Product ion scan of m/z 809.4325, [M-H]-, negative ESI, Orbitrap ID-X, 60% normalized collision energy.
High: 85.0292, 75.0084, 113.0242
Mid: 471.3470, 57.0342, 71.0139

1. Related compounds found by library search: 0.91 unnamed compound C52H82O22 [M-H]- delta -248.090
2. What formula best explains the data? C42H66O15
3. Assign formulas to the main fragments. 471.3470 C30H47O4-; 113.0242 C5H5O3-; 85.0292 C4H5O2-; 75.0084 C2H3O3-; 71.0139 C3H3O2-; 57.0342 C3H5O-
4. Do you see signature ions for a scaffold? 113.0242 = hexuronic-acid or hexose ring fragment
5. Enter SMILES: CC1(C)CCC2(C(=O)OC3OC(CO)C(O)C(O)C3O)CCC3(C)C(=CCC4C5(C)CC(O)C(OC6OC(C(=O)O)C(O)C(O)C6O)C(C)(C)C5CCC43C)C2C1
6. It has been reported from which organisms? Galium rivale
